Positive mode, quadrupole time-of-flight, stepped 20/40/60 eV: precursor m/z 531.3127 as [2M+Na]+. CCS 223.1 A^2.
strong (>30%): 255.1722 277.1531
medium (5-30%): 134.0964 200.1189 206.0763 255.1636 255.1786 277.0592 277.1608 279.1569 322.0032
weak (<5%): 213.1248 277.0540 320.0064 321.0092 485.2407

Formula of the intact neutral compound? C13H22N2O3. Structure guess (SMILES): C1(=O)CC(C(=O)NCC2CCCO2)CN1C(C)C.
